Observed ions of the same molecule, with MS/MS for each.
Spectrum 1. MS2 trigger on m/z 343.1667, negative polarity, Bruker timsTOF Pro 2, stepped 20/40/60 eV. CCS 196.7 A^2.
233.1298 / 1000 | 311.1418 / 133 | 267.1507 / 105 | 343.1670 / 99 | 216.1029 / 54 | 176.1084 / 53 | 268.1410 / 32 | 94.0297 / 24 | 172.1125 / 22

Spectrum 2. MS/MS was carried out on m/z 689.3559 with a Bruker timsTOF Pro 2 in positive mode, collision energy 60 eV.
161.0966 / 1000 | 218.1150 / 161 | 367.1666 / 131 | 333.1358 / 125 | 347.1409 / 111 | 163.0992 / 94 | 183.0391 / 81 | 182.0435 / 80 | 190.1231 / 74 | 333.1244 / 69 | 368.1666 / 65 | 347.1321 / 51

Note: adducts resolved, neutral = 344.1740 from 343.1667 as [M-H]-, 344.1743 from 689.3559 as [2M+H]+.
Q: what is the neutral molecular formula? C19H24N2O4. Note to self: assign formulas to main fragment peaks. from the [M-H]- precursor, 311.1418 C18H19N2O3-, 267.1507 C17H19N2O-, 233.1298 C13H17N2O2-, 216.1029 C13H14NO2-, 176.1084 C11H14NO-. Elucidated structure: C#CCC(NC(=O)CNC(=O)c1ccc(C(C)(C)C)cc1)C(=O)OC. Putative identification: methyl 2-{2-[(4-tert-butylphenyl)formamido]acetamido}pent-4-ynoate.
